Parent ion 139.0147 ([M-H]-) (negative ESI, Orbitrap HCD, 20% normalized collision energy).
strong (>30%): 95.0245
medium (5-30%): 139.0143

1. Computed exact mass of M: 140.0222
2. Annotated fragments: 95.0245 C4H3N2O-
3. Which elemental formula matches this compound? C5H4N2O3
4. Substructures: carboxylic acid
5. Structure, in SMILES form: O=C(O)c1c[nH]ncc1=O
